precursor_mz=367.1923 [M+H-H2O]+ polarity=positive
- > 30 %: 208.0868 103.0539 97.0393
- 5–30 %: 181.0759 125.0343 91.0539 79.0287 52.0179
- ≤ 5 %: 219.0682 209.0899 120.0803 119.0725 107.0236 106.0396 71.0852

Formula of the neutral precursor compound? C19H25BN4O4. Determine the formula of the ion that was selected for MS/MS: C19H24BN4O3+. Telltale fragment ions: 120.0803 = phenylalanine immonium; 91.0539 = benzyl/tropylium. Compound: Bortezomib. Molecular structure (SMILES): N(C(=O)c1cnccn1)C(Cc1ccccc1)C(=O)NC(CC(C)C)B(O)O. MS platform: Orbitrap ID-X. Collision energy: NCE 60%.
